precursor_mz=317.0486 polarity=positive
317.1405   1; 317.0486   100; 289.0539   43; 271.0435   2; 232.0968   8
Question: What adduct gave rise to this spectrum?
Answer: [M+H]+
Question: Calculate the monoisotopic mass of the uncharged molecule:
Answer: 316.0415
Question: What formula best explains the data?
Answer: C16H10ClFN2O2
Question: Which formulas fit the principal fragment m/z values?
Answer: 289.0539 C15H11ClFN2O+
Question: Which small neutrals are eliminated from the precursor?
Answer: CO (carbon monoxide) to 289.0539
Question: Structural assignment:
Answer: O=C(O)c1cc(Nc2ccc(F)cc2)c2cccc(Cl)c2n1
Question: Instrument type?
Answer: Orbitrap ID-X
Question: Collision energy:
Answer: NCE 20
